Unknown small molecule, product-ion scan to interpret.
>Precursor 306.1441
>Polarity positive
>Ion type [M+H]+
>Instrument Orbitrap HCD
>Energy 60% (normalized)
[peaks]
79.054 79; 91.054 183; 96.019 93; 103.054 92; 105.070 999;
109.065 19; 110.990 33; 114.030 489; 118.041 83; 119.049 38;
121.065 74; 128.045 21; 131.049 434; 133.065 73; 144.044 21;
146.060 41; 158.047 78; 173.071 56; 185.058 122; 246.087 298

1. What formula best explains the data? C15H19N3O4
2. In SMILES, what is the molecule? COc1ccccc1C(O)Cn1cnc(C(=O)OC(C)C)n1
